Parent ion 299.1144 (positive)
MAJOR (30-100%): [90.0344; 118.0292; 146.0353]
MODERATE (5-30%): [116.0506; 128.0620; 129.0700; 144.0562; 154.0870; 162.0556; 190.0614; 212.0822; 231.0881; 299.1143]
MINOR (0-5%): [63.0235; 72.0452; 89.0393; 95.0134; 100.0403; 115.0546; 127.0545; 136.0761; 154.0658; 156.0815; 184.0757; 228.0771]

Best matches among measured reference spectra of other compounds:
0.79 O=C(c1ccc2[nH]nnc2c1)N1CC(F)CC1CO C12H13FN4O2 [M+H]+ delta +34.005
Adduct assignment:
[M+H]+
Which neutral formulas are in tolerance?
C15H14N4O3 (+1.8 ppm), C7H15F5N4O3 (+2.3 ppm), C15H22O2S2 (+3.4 ppm), C12H21ClF2N2S (-3.6 ppm), C13H13F3N4O (+10.0 ppm); 38 CHNOPSFCl formulas within 10 ppm
Elemental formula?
C15H14N4O3
Write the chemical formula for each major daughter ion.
146.0353 C7H4N3O+; 118.0292 C7H4NO+; 90.0344 C6H4N+
Equivalents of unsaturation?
11
Q: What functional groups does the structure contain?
amide, benzene ring, morpholine, furan
SMILES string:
O=C(c1ccc2[nH]nnc2c1)N1CCOC(c2ccco2)C1
MS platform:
Bruker timsTOF Pro 2
Energy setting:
20/40/60 eV combined
CCS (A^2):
169.4
